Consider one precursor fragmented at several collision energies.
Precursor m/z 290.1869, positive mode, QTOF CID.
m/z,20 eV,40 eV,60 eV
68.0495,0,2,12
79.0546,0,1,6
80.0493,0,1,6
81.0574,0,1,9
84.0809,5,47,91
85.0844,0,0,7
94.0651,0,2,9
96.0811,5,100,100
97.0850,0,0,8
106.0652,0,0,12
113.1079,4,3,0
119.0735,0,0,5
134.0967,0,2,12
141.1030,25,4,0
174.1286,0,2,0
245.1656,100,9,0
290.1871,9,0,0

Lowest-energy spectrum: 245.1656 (C15H21N2O+) on top. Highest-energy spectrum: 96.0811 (C6H10N+) on top.
adduct	[M+H]+
fragments	245.1656 C15H21N2O+; 141.1030 C7H13N2O+; 134.0967 C9H12N+; 106.0652 C7H8N+; 96.0811 C6H10N+; 84.0809 C5H10N+; 68.0495 C4H6N+
formula	C16H23N3O2
smiles	NC(=O)C1CCCCN1CC(=O)Nc1ccc(CC)cc1
name	1-{[(4-ethylphenyl)carbamoyl]methyl}piperidine-2-carboxamide
